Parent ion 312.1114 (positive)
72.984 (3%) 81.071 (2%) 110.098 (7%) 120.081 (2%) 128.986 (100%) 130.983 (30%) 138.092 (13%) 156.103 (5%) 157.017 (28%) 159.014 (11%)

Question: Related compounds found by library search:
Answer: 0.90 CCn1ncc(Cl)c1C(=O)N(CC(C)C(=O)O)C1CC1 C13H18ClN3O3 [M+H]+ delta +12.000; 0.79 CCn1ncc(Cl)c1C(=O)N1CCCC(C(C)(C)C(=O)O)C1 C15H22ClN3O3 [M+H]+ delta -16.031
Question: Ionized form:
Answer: [M+H]+
Question: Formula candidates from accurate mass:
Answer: C9H15F2N5O5 (0.0 ppm), C14H18ClN3O3 (+1.5 ppm), C12H22FNO3S2 (+5.2 ppm); 40 CHNOPSFCl formulas within 10 ppm
Question: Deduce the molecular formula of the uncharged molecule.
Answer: C14H18ClN3O3
Question: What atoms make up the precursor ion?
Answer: C14H19ClN3O3+
Question: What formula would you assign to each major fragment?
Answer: 157.017 C6H6ClN2O+, 138.092 C8H12NO+, 128.986 C4H2ClN2O+
Question: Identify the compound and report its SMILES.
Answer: CCn1ncc(Cl)c1C(=O)N1CC(C(=O)O)C(C2CC2)C1
Question: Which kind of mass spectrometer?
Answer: Bruker timsTOF Pro 2
Question: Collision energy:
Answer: 40 eV
Question: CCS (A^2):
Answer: 168.3
